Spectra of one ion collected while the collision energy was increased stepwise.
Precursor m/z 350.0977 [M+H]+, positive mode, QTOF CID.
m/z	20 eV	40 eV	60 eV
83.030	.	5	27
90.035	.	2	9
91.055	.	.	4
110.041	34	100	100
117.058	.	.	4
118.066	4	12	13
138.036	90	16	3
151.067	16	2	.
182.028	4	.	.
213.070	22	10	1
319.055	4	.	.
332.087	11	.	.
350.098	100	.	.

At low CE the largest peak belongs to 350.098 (C16H17FN3O3S+); by high CE, 110.041 (C6H5FN+) is largest.
Interpreted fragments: 332.087 C16H15FN3O2S+; 151.067 C8H8FN2+; 138.036 C7H5FNO+; 110.041 C6H5FN+
Deduce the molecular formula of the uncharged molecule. C16H16FN3O3S
SMILES: CNS(=O)(=O)c1ccc2c(c1)N(C(=O)Cc1ncccc1F)CC2
